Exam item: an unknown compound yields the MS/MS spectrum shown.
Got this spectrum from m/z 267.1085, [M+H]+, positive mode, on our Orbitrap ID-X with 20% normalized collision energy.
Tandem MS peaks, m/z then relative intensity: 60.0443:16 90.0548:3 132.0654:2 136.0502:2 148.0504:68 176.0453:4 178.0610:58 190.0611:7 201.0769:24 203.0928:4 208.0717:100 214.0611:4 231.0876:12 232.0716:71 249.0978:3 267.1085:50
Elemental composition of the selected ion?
C11H15N4O4+
Label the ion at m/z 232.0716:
C11H10N3O3+
What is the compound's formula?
C11H14N4O4
What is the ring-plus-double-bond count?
7
Enter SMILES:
O=c1nc[nH]c2c(C3NC(CO)C(O)C3O)c[nH]c12
Identity:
Forodesine
